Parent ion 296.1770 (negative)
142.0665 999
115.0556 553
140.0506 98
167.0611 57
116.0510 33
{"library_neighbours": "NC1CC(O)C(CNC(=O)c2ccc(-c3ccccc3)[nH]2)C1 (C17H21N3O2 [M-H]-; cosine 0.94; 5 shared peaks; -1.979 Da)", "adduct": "[M-H]-", "candidate_formulas": "C18H23N3O (+0.6 ppm), C17H28ClNO (-5.6 ppm), C12H25F2N3O3 (-7.1 ppm); 15 CHNOPSFCl formulas within 10 ppm", "formula": "C18H23N3O", "precursor_ion": "C18H22N3O-", "fragments": "167.0611 C11H7N2-, 142.0665 C10H8N-, 140.0506 C10H6N-", "smiles": "C(N)C1CC(C)CCN1C(=O)c1ccc(-c2ccccc2)[nH]1", "instrument": "Bruker timsTOF Pro 2", "collision_energy": "60 eV", "ccs": "182.1"}
